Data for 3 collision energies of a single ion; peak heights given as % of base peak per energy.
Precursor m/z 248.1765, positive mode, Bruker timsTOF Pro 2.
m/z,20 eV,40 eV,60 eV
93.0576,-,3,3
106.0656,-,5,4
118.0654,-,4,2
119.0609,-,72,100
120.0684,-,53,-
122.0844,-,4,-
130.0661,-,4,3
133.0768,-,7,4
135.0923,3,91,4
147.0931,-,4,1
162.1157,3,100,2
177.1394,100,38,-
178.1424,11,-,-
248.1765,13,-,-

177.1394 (C11H17N2+) rules the low-energy spectrum, and 119.0609 (C7H7N2+) rules the high-energy one.
1. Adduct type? [M+H]+
2. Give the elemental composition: C14H21N3O
3. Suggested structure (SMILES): CNCC(=O)N1CC(C)CN(C)c2ccccc21
